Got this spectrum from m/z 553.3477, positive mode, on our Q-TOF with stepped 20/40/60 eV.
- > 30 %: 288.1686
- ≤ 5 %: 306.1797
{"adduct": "[2M+Na]+", "formula": "C14H23N3O2"}
